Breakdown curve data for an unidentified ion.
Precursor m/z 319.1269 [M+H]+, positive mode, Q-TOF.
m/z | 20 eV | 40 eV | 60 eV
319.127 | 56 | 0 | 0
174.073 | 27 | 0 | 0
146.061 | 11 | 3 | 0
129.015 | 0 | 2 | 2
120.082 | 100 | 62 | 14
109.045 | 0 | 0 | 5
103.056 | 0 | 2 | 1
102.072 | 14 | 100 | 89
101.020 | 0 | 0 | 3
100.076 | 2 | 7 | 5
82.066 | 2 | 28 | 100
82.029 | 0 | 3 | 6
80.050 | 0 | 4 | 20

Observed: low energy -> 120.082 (C5H11FNO+) base peak; high energy -> 82.066 (C5H8N+) base peak.
1. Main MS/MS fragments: 174.073 C8H10F2NO+; 146.061 C6H9FNO2+; 120.082 C5H11FNO+; 102.072 C5H9FN+; 82.066 C5H8N+; 80.050 C5H6N+
2. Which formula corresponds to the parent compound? C14H17F3N2O3
3. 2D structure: O=C(NCCOc1ccc(F)cc1F)N1CC(F)CC1CO
